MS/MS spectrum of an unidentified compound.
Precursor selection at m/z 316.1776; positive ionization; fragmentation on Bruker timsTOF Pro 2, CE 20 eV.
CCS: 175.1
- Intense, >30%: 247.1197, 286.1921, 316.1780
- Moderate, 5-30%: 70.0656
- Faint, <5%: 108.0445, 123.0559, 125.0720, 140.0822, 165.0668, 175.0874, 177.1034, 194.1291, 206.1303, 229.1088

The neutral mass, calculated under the [M+H]+ assumption, is 316.1776 - 1.0073 = 315.1703 Da.
Entry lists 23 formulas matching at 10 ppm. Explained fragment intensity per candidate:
C16H21N5O2 +2.5 ppm, 77%
C14H26N3O3P -2.7 ppm, 77%
C11H22ClN9 +5.2 ppm, 76%
Equal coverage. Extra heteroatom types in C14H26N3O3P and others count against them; C16H21N5O2 stands (+2.5 ppm, RDBE 9).
Breaking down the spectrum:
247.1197 C12H15N4O2+, loss of C4H7N
229.1088 C12H13N4O+, loss of C4H9NO
194.1291 C10H16N3O+, loss of C6H6N2O
165.0668 C8H9N2O2+, loss of C8H13N3
140.0822 C6H10N3O+, loss of C10H12N2O
123.0559 C6H7N2O+, loss of C10H15N3O
70.0656 C4H8N+, loss of C12H14N4O2; pyrrolinium (proline/pyrrolidine immonium)
Possible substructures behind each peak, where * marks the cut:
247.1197 *Oc1cnccc1CNC(=O)Cn1cc(C)cn1
229.1088 *c1cnccc1CNC(=O)Cn1cc(C)cn1
194.1291 *NCc1ccncc1OC1CCNC1
165.0668 *CC(=O)NCc1ccncc1O*
ID: Cc1cnn(CC(=O)NCc2ccncc2OC2CCNC2)c1  FORMULA: C16H21N5O2
